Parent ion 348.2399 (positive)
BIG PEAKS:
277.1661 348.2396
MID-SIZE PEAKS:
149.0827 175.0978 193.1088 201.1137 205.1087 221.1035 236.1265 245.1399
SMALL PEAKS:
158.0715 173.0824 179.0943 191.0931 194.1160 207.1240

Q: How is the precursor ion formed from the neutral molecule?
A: [M+H]+
Q: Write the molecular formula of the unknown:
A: C18H29N5O2
Q: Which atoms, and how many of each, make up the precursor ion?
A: C18H30N5O2+
Q: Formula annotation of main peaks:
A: 277.1661 C14H21N4O2+, 245.1399 C13H17N4O+, 221.1035 C10H13N4O2+, 205.1087 C10H13N4O+, 201.1137 C11H13N4+
Q: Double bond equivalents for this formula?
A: 7
Q: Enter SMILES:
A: COC1CC(CN2CCCC2)N(c2ccnc(N3CCOCC3)n2)C1
Q: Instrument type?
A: Bruker timsTOF Pro 2
Q: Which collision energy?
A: stepped 20/40/60 eV
Q: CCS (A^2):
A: 181.9
